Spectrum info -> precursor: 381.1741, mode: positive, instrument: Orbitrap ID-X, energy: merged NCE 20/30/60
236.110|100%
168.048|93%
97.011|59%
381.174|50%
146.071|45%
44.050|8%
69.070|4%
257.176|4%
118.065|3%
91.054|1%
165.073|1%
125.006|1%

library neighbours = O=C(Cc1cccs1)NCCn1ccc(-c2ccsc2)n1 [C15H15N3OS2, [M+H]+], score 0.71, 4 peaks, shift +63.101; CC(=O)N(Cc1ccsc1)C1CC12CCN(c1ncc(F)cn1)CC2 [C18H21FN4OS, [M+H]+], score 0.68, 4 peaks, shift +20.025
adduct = [M+H]+
candidate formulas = C11H28ClF2N6O2P (+0.1 ppm), C17H29FO6S (-0.2 ppm), C21H24N4OS (-0.7 ppm), C21H30ClO2P (-1.0 ppm), C18H30F2O2S2 (+3.4 ppm); 45 CHNOPSFCl formulas within 5 ppm
formula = C21H24N4OS
fragments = 236.110 C13H18NOS+; 168.048 C8H10NOS+; 146.071 C8H8N3+; 97.011 C5H5S+; 69.070 C5H9+
smiles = O=C(Cc1cccs1)N(CCn1ccc(-c2ccncc2)n1)C1CCCC1
